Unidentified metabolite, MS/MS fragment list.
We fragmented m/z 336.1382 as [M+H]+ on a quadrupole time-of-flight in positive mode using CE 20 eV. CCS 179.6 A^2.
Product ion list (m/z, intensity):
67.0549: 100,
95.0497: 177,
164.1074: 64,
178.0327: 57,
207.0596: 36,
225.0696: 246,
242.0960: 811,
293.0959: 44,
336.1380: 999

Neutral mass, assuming [M+H]+: 336.1382 - 1.0073 = 335.1309 Da.
Taking C16H21N3O3S from the 59 candidates at 10 ppm (+1.7 ppm error, RDBE 8).
With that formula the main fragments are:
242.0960 C10H16N3O2S+, loss of C6H6O
225.0696 C10H13N2O2S+, loss of C6H9NO
164.1074 C10H14NO+, loss of C6H8N2O2S
95.0497 C6H7O+, loss of C10H15N3O2S
67.0549 C5H7+, loss of C11H15N3O3S
Fragments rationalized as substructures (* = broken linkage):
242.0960 *N1CCN(c2ccccc2S(N)(=O)=O)CC1
164.1074 *CCN(CC*)C(=O)C1CC=CC1
95.0497 *C(=O)C1CC=CC1
67.0549 *C1CC=CC1
What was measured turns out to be NS(=O)(=O)c1ccccc1N1CCN(C(=O)C2CC=CC2)CC1, i.e. C16H21N3O3S.
